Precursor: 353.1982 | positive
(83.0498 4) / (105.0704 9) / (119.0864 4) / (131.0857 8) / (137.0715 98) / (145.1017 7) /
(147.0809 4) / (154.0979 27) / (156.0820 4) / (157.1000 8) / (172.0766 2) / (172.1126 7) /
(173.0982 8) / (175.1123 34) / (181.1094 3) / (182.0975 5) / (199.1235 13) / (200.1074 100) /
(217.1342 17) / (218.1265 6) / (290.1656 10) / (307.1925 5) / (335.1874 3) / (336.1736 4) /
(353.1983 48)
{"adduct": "[M+H]+", "formula": "C20H24N4O2", "smiles": "Cc1ccc(C2(c3noc(-c4cc(C(C)C)[nH]n4)n3)CCOCC2)cc1", "name": "3-[4-(4-methylphenyl)oxan-4-yl]-5-[5-(propan-2-yl)-1H-pyrazol-3-yl]-1,2,4-oxadiazole", "instrument": "Bruker timsTOF Pro 2", "collision_energy": "20 eV", "ccs": "191.8"}
